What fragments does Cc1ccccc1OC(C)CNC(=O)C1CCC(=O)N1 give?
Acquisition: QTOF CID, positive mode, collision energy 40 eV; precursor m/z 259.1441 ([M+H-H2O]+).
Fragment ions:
productMz:158.061; int:12 / productMz:114.092; int:100 / productMz:105.034; int:7 / productMz:103.055; int:83 / productMz:96.081; int:5 / productMz:84.081; int:6 / productMz:77.039; int:4.
CCS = 165.3
